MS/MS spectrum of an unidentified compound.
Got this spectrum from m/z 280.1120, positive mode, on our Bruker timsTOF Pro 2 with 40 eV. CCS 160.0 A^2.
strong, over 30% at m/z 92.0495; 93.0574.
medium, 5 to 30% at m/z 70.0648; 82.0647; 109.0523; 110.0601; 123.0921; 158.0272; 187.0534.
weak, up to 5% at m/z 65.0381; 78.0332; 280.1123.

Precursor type [M+H]+; M(neutral) = 280.1120 - 1.0073 = 279.1047 Da.
23 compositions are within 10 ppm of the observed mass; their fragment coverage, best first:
C10H18FN3O3S -2.0 ppm, 95%
C13H17N3O2S +2.1 ppm, 94%
C8H12F3N7O -2.9 ppm, 91%
C10H15F2N3O4 +6.0 ppm, 86%
C11H22NO3PS -3.9 ppm, 85%
Tied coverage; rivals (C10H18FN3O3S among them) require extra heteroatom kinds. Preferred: C13H17N3O2S, +2.1 ppm, RDBE 7.
Going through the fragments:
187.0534 C7H11N2O2S+, loss of C6H7N
158.0272 C6H8NO2S+, loss of C7H10N2
123.0921 C7H11N2+, loss of C6H7NO2S
93.0574 C6H7N+, loss of C7H11N2O2S
92.0495 C6H6N+, loss of C7H12N2O2S
82.0647 C5H8N+, loss of C8H10N2O2S
70.0648 C4H8N+, loss of C9H10N2O2S
Product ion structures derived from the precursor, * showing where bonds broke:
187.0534 *S(=O)(=O)N(C)C1CCCC1C#N
158.0272 *S(=O)(=O)c1ccc(C)nc1
123.0921 *N(C)C1CCCC1C#N
92.0495 *c1ccc(C)nc1
Conclusion: N-(2-cyanocyclopentyl)-N,6-dimethylpyridine-3-sulfonamide, C13H17N3O2S, Cc1ccc(S(=O)(=O)N(C)C2CCCC2C#N)cn1.
